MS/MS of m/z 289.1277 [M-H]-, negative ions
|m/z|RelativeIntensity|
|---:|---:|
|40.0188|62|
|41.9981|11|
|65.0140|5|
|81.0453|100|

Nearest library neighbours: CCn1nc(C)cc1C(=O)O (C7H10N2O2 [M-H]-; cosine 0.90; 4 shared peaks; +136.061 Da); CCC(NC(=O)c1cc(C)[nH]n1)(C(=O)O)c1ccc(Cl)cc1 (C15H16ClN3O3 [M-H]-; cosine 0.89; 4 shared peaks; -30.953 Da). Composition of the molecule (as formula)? C12H17F3N4O. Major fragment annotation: 81.0453 C4H5N2-, 41.9981 CNO-, 40.0188 C2H2N-. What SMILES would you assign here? Cc1cc(C(=O)NCC2CCN(CC(F)(F)F)C2)n[nH]1. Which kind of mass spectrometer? Orbitrap ID-X. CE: NCE 60%.
